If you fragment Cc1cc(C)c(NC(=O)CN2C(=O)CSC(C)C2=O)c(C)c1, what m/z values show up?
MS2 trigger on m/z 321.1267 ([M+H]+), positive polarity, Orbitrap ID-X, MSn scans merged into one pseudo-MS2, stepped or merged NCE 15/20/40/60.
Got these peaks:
|m/z|norm. int.|
|---|---|
|85.010|999|
|186.022|925|
|130.032|913|
|158.027|769|
|102.037|741|
|136.112|491|
|58.995|353|
|73.010|219|
|91.054|174|
|119.085|155|
|321.127|153|
|44.979|130|
|121.088|120|
|56.049|95|
|88.021|87|
|57.057|82|
